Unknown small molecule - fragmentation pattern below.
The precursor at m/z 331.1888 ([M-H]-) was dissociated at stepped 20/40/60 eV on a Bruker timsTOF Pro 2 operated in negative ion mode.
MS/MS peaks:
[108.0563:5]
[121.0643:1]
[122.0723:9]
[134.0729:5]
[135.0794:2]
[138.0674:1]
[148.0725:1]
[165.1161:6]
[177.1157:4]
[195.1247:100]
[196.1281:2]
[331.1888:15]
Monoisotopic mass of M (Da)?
332.1961
Determine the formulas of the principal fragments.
195.1247 C9H15N4O-; 165.1161 C8H13N4-; 122.0723 C6H8N3-
Neutral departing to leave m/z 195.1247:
C7H8N2O
Which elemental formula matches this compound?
C16H24N6O2
Structure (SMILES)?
Cc1n[nH]c(C2CCOC2CN(C)C(=O)Cc2cn(C)nc2C)n1
